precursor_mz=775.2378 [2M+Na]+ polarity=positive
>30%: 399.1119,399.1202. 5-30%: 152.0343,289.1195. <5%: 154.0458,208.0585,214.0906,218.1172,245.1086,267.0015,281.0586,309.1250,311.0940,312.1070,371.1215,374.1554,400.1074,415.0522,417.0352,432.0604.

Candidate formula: C16H19F3N2O5. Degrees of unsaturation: 7. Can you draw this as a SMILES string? COCC(NC(=O)N1CCOC(C(=O)O)C1)c1cccc(C(F)(F)F)c1. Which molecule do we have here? 4-({2-methoxy-1-[3-(trifluoromethyl)phenyl]ethyl}carbamoyl)morpholine-2-carboxylic acid. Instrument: Bruker timsTOF Pro 2. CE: 60 eV. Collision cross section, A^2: 256.6.
